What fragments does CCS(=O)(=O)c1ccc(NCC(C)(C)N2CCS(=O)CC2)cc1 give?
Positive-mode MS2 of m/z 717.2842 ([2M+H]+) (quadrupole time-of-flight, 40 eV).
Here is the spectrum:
INTENSE:
240.1059 [C12H18NO2S+] 359.1460 [C16H27N2O3S2+]
MODERATE:
120.0483 [C4H10NOS+] 160.0797 [C7H14NOS+] 174.0953 [C8H16NOS+]
FAINT:
147.1048 [C10H13N+]
